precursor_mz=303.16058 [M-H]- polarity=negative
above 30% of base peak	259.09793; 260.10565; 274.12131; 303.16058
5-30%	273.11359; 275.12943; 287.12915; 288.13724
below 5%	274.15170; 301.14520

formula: C19H20N4
precursor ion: C19H19N4-
groups: benzene ring, imidazole
smiles: CCCc1nc2c(C)cc(-c3nc4ccccc4n3C)cc2[nH]1
instrument: Orbitrap ID-X
collision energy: 60% (normalized)
